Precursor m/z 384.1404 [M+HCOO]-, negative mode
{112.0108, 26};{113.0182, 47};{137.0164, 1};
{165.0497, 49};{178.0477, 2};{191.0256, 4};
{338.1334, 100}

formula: C19H21N3OS
fragments: 338.1334 C19H20N3OS-, 165.0497 C8H9N2S-
rdbe: 11
smiles: Cc1cn2c(CCC(=O)NC3CC3c3ccccc3C)csc2n1
instrument: Bruker timsTOF Pro 2
collision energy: 20/40/60 eV combined
ccs: 197.6
